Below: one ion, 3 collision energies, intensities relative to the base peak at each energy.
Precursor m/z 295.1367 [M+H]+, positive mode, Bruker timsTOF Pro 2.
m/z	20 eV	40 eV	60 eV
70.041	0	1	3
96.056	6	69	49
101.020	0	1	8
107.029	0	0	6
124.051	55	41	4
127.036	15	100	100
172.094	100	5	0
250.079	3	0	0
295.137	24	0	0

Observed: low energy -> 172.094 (C9H12F2N+) base peak; high energy -> 127.036 (C7H5F2+) base peak.
fragments	172.094 C9H12F2N+, 127.036 C7H5F2+, 124.051 C5H6N3O+, 96.056 C4H6N3+
formula	C14H16F2N4O
smiles	C(c1c(F)cccc1F)N(CC)C(=O)CCc1nnc[nH]1
name	N-[(2,6-difluorophenyl)methyl]-N-ethyl-3-(4H-1,2,4-triazol-3-yl)propanamide
